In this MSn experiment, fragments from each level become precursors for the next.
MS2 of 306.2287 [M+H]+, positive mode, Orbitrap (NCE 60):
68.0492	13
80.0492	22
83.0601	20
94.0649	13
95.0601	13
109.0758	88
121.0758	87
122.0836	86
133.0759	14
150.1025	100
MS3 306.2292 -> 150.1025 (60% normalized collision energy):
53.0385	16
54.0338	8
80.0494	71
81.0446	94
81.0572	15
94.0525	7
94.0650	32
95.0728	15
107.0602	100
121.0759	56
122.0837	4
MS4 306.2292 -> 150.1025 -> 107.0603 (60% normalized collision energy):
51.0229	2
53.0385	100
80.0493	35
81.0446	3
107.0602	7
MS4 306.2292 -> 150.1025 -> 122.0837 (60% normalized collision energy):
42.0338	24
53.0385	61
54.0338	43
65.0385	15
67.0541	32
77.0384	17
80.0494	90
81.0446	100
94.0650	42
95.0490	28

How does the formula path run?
C16H28N5O+ -(C8H16N2O)-> C8H12N3+ -(C2H5N)-> C6H7N2+
C16H28N5O+ -(C8H16N2O)-> C8H12N3+ -(CH2N)-> C7H10N2+
Based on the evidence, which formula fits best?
C16H27N5O
Can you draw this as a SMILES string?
Cn1cncc1C1CN(CC(=O)N2CCCCCC2)CC1N
